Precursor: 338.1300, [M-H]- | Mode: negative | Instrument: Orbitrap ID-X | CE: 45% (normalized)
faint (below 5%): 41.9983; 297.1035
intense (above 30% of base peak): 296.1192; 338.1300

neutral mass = 339.1372
precursor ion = C22H16N3O-
neutral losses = C2H2O (ketene) to 296.1192
diagnostic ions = 41.9983 = cyanate
formula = C22H17N3O
groups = amide, benzene ring
smiles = CC(=O)Nc1ccc2nc(-c3ccccc3)c(-c3ccccc3)nc2c1
